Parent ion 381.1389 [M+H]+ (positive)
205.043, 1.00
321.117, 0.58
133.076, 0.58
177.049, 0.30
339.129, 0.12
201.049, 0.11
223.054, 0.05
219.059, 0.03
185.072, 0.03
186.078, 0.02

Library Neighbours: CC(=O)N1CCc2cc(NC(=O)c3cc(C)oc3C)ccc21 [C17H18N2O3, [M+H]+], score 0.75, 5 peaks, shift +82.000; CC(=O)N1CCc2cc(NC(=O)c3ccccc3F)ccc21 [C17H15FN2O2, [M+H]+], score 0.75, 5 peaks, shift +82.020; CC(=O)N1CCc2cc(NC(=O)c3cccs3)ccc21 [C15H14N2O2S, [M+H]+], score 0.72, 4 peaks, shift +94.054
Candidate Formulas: C15H23F3N4S2 (0.0 ppm), C15H23F2N2O5P (+0.9 ppm), C20H20N4O2S (+2.4 ppm), C11H20N6O9 (+6.4 ppm); 132 CHNOPSFCl formulas within 10 ppm
Formula: C20H20N4O2S
Name: N-(1-acetyl-2,3-dihydro-1H-indol-7-yl)-2-(1,5-dimethyl-1H-pyrrol-2-yl)-1,3-thiazole-4-carboxamide
Smiles: CC(=O)N1CCc2cccc(NC(=O)c3csc(-c4ccc(C)n4C)n3)c21
Instrument: Bruker timsTOF Pro 2
Collision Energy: 40 eV
Ccs: 193.6
